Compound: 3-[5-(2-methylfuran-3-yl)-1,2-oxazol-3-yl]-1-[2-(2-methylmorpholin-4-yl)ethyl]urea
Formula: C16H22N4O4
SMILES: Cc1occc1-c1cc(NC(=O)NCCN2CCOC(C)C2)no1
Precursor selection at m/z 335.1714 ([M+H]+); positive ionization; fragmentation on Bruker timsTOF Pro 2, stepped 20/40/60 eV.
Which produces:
INTENSE [30-100%]: m/z 335.1720 [C16H23N4O4+]; 234.0880 [C11H12N3O3+]; 171.1136 [C8H15N2O2+]
MODERATE [5-30%]: m/z 191.0461 [C9H7N2O3+]; 128.1080 [C7H14NO+]; 145.1341 [C7H17N2O+]; 165.0667 [C8H9N2O2+]; 124.0515 [C5H6N3O+]; 109.0295; 120.0453 [C7H6NO+]; 135.0560 [C7H7N2O+]
